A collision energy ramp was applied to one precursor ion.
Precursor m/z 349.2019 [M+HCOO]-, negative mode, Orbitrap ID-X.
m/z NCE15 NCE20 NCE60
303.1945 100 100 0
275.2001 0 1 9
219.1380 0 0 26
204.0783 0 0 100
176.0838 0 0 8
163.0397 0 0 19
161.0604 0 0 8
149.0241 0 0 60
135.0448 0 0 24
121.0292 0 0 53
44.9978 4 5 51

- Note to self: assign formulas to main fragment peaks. 219.1380 C14H19O2-, 204.0783 C12H12O3-, 163.0397 C9H7O3-, 149.0241 C8H5O3-, 135.0448 C8H7O2-, 121.0292 C7H5O2-
- Best-fit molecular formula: C19H28O3
- Best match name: Flavoglaucin
- Structure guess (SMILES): CCCCCCCc1c(O)cc(CC=C(C)C)c(O)c1C=O
